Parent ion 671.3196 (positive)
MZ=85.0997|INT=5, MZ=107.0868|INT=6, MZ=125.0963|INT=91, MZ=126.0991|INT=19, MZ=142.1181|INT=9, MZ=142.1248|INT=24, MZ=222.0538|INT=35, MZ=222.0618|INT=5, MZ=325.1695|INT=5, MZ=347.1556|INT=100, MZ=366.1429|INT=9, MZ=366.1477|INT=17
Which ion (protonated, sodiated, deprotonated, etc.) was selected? [2M+Na]+. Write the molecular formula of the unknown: C17H22F2N2O2. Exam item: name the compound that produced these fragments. 1-[2-(2,3-difluorophenyl)ethyl]-3-{7,7-dimethyl-2-oxabicyclo[3.2.0]heptan-6-yl}urea. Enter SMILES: CC1(C)C(NC(=O)NCCc2cccc(F)c2F)C2CCOC21. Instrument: Bruker timsTOF Pro 2. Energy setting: 60 eV. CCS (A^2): 253.6.
